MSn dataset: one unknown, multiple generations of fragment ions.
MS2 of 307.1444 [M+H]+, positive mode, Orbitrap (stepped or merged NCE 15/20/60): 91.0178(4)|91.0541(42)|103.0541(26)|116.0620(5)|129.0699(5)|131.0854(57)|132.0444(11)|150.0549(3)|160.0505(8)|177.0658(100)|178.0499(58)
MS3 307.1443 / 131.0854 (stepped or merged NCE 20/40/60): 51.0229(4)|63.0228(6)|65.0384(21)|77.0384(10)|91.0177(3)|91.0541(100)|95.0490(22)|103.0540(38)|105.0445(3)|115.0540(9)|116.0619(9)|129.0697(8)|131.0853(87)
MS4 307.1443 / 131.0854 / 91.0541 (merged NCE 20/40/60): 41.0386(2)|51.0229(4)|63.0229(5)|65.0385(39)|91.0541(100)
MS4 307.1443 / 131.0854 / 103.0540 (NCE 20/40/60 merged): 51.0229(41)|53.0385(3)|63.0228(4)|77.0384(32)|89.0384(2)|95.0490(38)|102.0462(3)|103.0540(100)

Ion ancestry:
C19H19N2O2+, minus C9H8N2O2 gives C10H11+, minus C3H4 gives C7H7+
C19H19N2O2+, minus C9H8N2O2 gives C10H11+, minus C2H4 gives C8H7+
Suggest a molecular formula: C19H18N2O2. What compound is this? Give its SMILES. Cc1nc2c(C(=O)NC3(c4ccccc4)CCC3)cccc2o1.
